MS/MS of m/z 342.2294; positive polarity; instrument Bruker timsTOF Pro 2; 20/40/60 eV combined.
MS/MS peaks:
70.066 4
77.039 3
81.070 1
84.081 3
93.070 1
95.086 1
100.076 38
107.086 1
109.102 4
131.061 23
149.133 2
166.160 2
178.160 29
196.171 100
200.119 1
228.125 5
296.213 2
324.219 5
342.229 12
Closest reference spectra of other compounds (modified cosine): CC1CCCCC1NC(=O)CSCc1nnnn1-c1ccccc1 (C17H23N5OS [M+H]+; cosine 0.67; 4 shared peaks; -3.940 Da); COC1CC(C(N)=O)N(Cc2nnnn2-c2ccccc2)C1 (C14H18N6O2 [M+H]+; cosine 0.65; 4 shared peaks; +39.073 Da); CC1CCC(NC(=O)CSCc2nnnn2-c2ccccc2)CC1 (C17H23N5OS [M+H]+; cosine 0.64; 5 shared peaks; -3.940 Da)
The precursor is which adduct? [M+H]+
Formula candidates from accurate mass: C19H27N5O (+1.7 ppm), C16H28FN5O2 (-1.7 ppm), C15H32FNO6 (+2.2 ppm), C18H31NO5 (+5.6 ppm), C14H33FN3O3P (-6.5 ppm); 18 CHNOPSFCl formulas within 10 ppm
Suggest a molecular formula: C19H27N5O
Indicative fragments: 77.039 = phenyl; 70.066 = pyrrolinium (proline/pyrrolidine immonium)
Groups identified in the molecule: alcohol, tertiary amine, benzene ring, pyrrolidine
Write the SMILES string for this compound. CC1(O)CCCCC1C1CCCN1Cc1nnnn1-c1ccccc1
Common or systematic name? 1-methyl-2-{1-[(1-phenyl-1H-1,2,3,4-tetrazol-5-yl)methyl]pyrrolidin-2-yl}cyclohexan-1-ol
